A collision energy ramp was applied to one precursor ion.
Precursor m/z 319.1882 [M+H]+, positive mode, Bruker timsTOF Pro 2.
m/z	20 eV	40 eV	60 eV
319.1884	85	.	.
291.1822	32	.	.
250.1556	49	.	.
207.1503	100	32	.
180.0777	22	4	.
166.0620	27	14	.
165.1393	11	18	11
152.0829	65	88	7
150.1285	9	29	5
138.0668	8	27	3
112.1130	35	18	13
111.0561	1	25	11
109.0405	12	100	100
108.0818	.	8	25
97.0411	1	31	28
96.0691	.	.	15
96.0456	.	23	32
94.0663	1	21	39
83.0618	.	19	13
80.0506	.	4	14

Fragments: 112.1130 C7H14N+; 109.0405 C5H5N2O+; 108.0818 C7H10N+; 97.0411 C4H5N2O+; 96.0456 C5H6NO+; 94.0663 C6H8N+; 80.0506 C5H6N+
Formula: C15H22N6O2
Smiles: Cc1nnc(Cn2nnc(C(=O)N3CCC(C)CC3C)c2C)o1
